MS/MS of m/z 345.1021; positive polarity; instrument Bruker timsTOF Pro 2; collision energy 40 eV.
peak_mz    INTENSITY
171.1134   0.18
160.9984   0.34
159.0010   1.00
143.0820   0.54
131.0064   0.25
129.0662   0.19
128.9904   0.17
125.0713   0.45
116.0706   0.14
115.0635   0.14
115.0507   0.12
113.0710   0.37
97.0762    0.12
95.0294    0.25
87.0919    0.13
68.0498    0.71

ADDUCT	[M+H]+
NEUTRAL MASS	344.0939
FORMULA	C15H18ClFN2O4
RDBE	7
SMILES	CCOC(=O)N1CCN(C(=O)COc2ccc(F)cc2Cl)CC1
